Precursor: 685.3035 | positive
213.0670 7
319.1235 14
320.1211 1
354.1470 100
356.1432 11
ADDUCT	[2M+Na]+
FORMULA	C14H25N3O4S
PRECURSOR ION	C28H50N6NaO8S2+
FRAGMENTS	213.0670 C7H14N2NaO2S+
NAME	rac-3-(1,1-dioxo-1lambda6,2-thiazolidin-2-yl)-N-[(1R,2R)-2-methoxycyclopentyl]pyrrolidine-1-carboxamide
SMILES	COC1CCCC1NC(=O)N1CCC(N2CCCS2(=O)=O)C1
INSTRUMENT	Bruker timsTOF Pro 2
COLLISION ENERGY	60 eV
CCS	246.7
